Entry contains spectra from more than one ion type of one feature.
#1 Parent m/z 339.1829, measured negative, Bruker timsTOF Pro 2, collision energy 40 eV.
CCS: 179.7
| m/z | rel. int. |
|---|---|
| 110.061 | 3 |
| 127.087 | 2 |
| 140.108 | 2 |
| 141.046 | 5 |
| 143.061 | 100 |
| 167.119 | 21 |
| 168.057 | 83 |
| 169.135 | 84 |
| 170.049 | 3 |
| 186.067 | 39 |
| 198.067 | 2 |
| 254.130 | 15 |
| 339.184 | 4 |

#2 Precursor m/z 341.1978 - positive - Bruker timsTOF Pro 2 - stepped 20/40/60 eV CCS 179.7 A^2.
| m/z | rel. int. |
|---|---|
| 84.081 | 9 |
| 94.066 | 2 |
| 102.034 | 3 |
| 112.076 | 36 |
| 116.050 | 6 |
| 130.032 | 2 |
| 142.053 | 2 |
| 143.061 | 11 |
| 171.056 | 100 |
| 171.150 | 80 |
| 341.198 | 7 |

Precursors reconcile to 340.1902 from 339.1829 as [M-H]-; 340.1905 from 341.1978 as [M+H]+.
Q: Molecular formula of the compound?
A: C19H24N4O2
Q: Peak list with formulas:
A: from the [M-H]- precursor, 186.067 C10H8N3O-; 169.135 C9H17N2O-; 168.057 C10H6N3-; 167.119 C9H15N2O-; 143.061 C9H7N2-
Q: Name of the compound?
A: 1-[2-(1H-imidazol-2-yl)benzoyl]-N-propylpiperidine-4-carboxamide
Q: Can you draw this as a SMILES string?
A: C1CN(C(=O)c2ccccc2-c2ncc[nH]2)CCC1C(=O)NCCC
